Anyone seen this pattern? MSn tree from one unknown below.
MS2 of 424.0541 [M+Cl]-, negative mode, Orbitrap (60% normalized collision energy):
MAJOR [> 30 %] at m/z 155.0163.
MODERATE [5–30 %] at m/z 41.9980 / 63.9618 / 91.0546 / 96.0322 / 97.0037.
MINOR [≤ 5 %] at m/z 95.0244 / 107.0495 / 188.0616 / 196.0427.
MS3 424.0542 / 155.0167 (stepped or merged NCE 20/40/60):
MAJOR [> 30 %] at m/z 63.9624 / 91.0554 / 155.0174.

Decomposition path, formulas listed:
C18H16ClFN3O4S-, minus C11H9ClFN3O2 gives C7H7O2S-
MolecularFormula: C18H16FN3O4S. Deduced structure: Cc1ccc(S(=O)(=O)n2ccn(CC(=O)Nc3cccc(F)c3)c2=O)cc1.
